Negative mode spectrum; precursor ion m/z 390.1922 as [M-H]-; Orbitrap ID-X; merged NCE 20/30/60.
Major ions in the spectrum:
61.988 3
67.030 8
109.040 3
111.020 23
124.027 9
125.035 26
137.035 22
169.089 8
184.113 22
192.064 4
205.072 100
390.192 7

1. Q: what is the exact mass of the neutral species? 391.2008
2. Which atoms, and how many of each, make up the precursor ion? C22H24N5O2-
3. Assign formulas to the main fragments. 205.072 C9H9N4O2-, 184.113 C13H14N-, 137.035 C6H5N2O2-, 125.035 C5H5N2O2-, 111.020 C4H3N2O2-
4. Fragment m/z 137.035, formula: C6H5N2O2-
5. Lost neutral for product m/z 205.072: C13H15N
6. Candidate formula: C22H25N5O2
7. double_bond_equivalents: 13
8. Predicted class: Organoheterocyclic compounds > Indoles and derivatives > Pyrroloindoles
9. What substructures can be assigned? lactam; aniline nitrogen; benzene ring; piperazine; pyrrolidine; imidazole
10. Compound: 3,12-Dihydroroquefortine
11. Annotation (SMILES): C=CC(C)(C)C12CC3C(=O)NC(Cc4cnc[nH]4)C(=O)N3C1Nc1ccccc12
